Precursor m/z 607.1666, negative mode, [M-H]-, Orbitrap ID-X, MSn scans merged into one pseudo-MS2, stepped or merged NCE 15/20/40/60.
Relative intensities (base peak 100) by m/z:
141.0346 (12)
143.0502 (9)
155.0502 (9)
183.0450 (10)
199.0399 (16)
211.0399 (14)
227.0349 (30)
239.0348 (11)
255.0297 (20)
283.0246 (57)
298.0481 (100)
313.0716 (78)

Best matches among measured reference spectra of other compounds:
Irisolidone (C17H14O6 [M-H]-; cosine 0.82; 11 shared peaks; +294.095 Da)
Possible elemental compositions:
C32H26FN6O4P (+0.3 ppm), C28H32O15 (-0.4 ppm), C34H26F6N2S (+2.9 ppm), C30H38ClO7PS (-4.2 ppm); 468 CHNOPSFCl formulas within 5 ppm
From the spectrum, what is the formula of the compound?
C28H32O15
Name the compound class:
Isoflavonoids
Anyone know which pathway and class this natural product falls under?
Shikimates and Phenylpropanoids / Isoflavonoids / Isoflavones
Structural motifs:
phenol; alcohol; methoxy; glycoside; benzene ring
Best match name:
Kakkalide
Candidate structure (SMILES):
c1c(OC2OC(COC3OCC(O)C(O)C3O)C(O)C(O)C2O)c(OC)c(O)c2c(=O)c(-c3ccc(OC)cc3)coc12
Occurrence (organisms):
Pueraria montana
